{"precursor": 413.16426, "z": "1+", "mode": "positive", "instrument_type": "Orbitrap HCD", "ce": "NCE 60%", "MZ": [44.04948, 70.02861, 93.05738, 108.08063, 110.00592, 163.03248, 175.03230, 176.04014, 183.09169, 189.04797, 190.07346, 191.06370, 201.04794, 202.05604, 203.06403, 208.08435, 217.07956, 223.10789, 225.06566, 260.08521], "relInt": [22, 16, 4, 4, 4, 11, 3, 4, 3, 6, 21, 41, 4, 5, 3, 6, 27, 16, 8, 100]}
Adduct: [M+H]+
Formula: C21H24N4O3S
Smiles: COc1cccc(NC(=O)NCCn2nc(-c3ccsc3)cc2C2CC2)c1OC
